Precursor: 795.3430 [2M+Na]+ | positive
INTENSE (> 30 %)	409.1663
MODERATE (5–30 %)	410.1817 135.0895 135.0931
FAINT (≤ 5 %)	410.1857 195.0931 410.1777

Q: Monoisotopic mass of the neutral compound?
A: 386.1776
Q: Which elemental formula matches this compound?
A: C20H26N4O2S
Q: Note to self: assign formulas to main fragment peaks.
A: 135.0931 C8H11N2+
Q: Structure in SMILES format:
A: CC(C)(C#N)c1ccccc1CN(Cc1cn2c(n1)CCCC2)S(C)(=O)=O
Q: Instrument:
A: Bruker timsTOF Pro 2
Q: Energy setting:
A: 60 eV
Q: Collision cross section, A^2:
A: 277.6
